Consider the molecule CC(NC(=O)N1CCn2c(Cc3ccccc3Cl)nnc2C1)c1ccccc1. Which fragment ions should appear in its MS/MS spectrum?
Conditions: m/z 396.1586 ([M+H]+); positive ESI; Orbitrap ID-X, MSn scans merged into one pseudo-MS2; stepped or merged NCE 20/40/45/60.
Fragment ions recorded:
**+++ > 30 %** 105.0697 [C8H9+],125.0151 [C7H6Cl+],224.0585,249.0902 [C12H14ClN4+]
**++ 5–30 %** 44.0495 [C2H6N+],51.0230,55.0290 [C2H3N2+],56.0495 [C3H6N+],77.0385 [C6H5+],79.0541 [C6H7+],89.0385 [C7H5+],95.0491,103.0541 [C8H7+],152.0260,206.0480 [C10H9ClN3+],247.0745 [C12H12ClN4+],292.0960 [C13H15ClN5O+],396.1582 [C21H23ClN5O+]
**+ ≤ 5 %** 98.9995,275.0695 [C13H12ClN4O+]
